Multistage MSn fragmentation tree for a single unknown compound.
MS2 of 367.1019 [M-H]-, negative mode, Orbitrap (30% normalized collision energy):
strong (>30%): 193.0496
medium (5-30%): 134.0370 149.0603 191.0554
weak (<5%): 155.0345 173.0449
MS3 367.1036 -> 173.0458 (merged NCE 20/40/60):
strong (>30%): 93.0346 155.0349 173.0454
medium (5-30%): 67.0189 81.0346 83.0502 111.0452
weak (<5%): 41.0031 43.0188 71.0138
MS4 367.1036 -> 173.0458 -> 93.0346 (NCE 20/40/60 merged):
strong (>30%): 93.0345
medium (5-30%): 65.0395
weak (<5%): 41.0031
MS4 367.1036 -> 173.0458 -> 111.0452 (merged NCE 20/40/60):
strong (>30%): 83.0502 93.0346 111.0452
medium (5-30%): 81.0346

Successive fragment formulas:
C17H19O9- -(C10H10O4)-> C7H9O5- -(CH4O4)-> C6H5O-
C17H19O9- -(C10H10O4)-> C7H9O5- -(CH2O3)-> C6H7O2-
{"formula": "C17H20O9", "smiles": "COc1cc(C=CC(=O)OC2CC(O)(C(=O)O)CC(O)C2O)ccc1O", "reported_from": "Coffea canephora, Artemisia annua, Prunus cerasus, among others"}
